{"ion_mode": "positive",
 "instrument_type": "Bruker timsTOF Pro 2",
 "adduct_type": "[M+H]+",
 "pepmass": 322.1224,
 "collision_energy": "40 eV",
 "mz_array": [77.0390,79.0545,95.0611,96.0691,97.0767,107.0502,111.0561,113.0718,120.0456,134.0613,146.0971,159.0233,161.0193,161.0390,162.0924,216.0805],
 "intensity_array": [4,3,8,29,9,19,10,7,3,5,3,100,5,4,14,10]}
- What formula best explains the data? C15H19N3O3S
- Assigned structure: Cc1c(S(=O)(=O)N2Cc3ccccc3OC(C)C2)cnn1C
